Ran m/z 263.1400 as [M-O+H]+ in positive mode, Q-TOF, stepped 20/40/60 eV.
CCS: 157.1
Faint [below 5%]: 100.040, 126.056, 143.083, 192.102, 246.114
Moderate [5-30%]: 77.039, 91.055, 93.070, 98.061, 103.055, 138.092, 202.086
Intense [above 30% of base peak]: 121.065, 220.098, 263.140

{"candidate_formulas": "C15H14N6 (-1.3 ppm), C14H24ClFS (+1.8 ppm), C14H18N2O4 (+3.5 ppm), C12H20F2N2OS (+4.3 ppm); 20 CHNOPSFCl formulas within 10 ppm", "formula": "C14H18N2O4", "diagnostic_ions": "77.039 = phenyl", "smiles": "CNC(=O)C1CCCN1C(=O)c1cc(OC)ccc1O"}
